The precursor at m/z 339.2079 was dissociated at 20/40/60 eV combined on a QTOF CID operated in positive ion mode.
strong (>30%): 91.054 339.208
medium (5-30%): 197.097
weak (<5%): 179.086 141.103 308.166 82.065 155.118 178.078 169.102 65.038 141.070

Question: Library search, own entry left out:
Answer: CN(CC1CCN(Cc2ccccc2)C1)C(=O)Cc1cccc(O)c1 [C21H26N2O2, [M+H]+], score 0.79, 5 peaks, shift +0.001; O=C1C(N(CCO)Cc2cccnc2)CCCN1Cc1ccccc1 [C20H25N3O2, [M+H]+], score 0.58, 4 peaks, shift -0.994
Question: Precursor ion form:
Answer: [M+H]+
Question: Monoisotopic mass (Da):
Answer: 338.1994
Question: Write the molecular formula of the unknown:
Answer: C21H26N2O2
Question: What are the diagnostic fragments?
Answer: 91.054 = benzyl/tropylium
Question: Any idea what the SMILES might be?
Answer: C(Oc1ccccc1CN1CCC(C(=O)NC)CC1)c1ccccc1
Question: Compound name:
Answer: 1-{[2-(benzyloxy)phenyl]methyl}-N-methylpiperidine-4-carboxamide
